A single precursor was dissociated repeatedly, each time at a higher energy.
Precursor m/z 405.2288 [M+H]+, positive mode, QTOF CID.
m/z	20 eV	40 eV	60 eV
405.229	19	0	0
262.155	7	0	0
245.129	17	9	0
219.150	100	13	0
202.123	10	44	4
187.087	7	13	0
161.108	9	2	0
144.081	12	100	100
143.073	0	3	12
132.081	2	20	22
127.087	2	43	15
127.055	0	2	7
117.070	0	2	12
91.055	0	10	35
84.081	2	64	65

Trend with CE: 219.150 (C13H19N2O+) dominant early, 144.081 (C10H10N+) dominant late.
Q: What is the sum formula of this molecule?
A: C24H28N4O2
Q: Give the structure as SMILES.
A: O=C(NCCc1cc2ccccc2[nH]1)NC1CCCN(C(=O)Cc2ccccc2)C1
